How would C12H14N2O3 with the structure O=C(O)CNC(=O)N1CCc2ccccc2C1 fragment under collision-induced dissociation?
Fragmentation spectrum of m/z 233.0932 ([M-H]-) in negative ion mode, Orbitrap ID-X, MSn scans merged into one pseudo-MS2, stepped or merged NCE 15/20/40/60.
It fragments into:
100.0035 | 100
41.9983 | 46
56.0139 | 10
233.0926 | 6
